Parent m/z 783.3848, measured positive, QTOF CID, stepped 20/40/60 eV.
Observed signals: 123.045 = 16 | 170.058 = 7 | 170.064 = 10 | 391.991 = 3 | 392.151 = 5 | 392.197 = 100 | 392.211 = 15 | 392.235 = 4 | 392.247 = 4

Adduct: [2M+H]+
Formula: C23H25N3O3
Smiles: Cc1cc(C(=O)NC2CCN(C(=O)c3cc4ccccc4nc3C)CC2)c(C)o1
